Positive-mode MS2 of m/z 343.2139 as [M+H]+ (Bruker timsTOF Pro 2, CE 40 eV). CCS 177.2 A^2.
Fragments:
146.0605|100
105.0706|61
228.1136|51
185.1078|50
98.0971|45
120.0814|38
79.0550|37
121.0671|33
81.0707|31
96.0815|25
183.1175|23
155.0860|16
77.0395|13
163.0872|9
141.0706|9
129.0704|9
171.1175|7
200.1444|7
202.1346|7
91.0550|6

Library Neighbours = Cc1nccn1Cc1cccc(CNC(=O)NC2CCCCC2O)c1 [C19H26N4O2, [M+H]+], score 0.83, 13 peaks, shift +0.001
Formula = C19H26N4O2
Precursor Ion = C19H27N4O2+
Groups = alcohol; urea; benzene ring; imidazole
Smiles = n1ccn(Cc2cccc(CNC(=O)NCC3CCCC3O)c2)c1C
